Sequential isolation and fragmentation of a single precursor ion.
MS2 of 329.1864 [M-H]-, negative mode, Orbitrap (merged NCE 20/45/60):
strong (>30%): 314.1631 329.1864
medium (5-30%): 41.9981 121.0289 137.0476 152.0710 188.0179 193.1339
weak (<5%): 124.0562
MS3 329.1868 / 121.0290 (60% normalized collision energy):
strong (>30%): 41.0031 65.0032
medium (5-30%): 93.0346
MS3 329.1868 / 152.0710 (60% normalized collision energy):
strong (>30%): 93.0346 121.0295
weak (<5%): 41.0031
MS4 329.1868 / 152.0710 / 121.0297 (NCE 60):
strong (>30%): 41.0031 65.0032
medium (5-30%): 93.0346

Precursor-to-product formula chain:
C19H25N2O3-, minus C12H20N2O gives C7H5O2-
C19H25N2O3-, minus C11H15NO gives C8H10NO2-, minus CH5N gives C7H5O2-
Composition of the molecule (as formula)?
C19H26N2O3
Canonical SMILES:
COc1ccc(CNC(=O)NC23CC4CC(CC(C4)C2)C3)cc1O
